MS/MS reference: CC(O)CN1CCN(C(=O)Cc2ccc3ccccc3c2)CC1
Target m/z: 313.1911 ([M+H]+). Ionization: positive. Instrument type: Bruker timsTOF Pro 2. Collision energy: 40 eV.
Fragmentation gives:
# BIG PEAKS (>30%)
141.0707,145.1344
# MID-SIZE PEAKS (5-30%)
98.0971,127.1236,212.1075
# SMALL PEAKS (<5%)
84.0690,84.0817,102.0920,115.0551,238.1231,270.1499
Collision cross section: 174.2
